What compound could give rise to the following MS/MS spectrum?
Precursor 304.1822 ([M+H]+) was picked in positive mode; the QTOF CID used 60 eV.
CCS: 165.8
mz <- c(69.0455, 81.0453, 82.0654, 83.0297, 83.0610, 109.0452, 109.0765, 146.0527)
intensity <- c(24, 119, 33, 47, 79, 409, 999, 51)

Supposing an [M+H]+ ion, M works out to 304.1822 - 1.0073 = 303.1749 Da.
Of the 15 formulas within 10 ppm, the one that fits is C17H22FN3O (+0.8 ppm, RDBE 8).
Fragments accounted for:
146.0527 C10H7F+, loss of C7H16N3O
109.0765 C6H9N2+, loss of C11H14FNO
109.0452 C7H6F+, loss of C10H17N3O; fluorobenzyl
83.0610 C4H7N2+, loss of C13H16FNO
82.0654 C5H8N+, loss of C12H15FN2O
The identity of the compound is CC(CC(=O)NC(C)c1nccn1C)Cc1cccc(F)c1, formula C17H22FN3O.
